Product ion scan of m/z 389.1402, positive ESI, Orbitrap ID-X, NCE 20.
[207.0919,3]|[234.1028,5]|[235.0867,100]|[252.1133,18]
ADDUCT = [M+H]+
FORMULA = C22H17FN4O2
FRAGMENTS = 252.1133 C15H14N3O+, 235.0867 C15H11N2O+, 234.1028 C15H12N3+
RDBE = 16
SMILES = O=C(Nc1ccccc1F)NC1N=C(c2ccccc2)c2ccccc2NC1=O
